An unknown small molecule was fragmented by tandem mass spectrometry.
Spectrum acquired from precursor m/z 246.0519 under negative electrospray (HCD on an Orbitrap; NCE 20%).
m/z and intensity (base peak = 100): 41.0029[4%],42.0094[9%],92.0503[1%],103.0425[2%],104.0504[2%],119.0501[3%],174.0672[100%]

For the [M-H]- case the neutral comes to 246.0519 + 1.0073 = 247.0592 Da.
My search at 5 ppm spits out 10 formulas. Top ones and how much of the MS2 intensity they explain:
C9H11F2N3OS +0.4 ppm, 100%
C11H9N3O4 -0.5 ppm, 100%
C7H13F3NO3P +2.7 ppm, 88%
Rather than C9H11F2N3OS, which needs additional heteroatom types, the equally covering C11H9N3O4 is selected (-0.5 ppm, RDBE 9).
Key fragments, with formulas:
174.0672 C9H8N3O-, loss of C2O3
119.0501 C8H7O-, loss of C3HN3O3
42.0094 N3-, loss of C11H8O4
41.0029 C2HO-, loss of C9H7N3O3
Thus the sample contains HIV-1 Integrase Inhibitor (C11H9N3O4), drawn as [N-]=[N+]=NCc1cccc(C(O)=CC(=O)C(=O)O)c1.
The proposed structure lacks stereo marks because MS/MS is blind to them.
